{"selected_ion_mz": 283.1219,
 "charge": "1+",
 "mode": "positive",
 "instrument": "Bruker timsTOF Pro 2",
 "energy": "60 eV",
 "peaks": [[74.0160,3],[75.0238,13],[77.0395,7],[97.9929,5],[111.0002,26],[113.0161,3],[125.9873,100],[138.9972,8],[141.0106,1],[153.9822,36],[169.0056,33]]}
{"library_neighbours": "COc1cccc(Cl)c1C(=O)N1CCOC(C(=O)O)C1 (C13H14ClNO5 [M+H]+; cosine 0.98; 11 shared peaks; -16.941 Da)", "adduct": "[M+H]+", "neutral_mass": "282.1135", "formula": "C14H19ClN2O2", "fragments": "169.0056 C8H6ClO2+, 153.9822 C7H3ClO2+, 125.9873 C6H3ClO+, 111.0002 C6H4Cl+, 75.0238 C6H3+", "groups": "amide; methoxy; secondary amine; benzene ring; piperidine; aryl chloride", "smiles": "CNC1CCCN(C(=O)c2c(Cl)cccc2OC)C1"}
